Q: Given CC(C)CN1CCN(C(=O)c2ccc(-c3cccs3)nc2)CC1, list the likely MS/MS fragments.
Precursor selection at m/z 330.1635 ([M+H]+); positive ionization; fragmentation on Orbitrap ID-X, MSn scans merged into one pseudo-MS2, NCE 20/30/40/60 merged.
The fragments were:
<mz>63.0228 89.0385 116.0494 133.0105 160.0214 178.0320 188.0164 330.1631</mz>
<y>30 67 13 100 14 10 81 32</y>
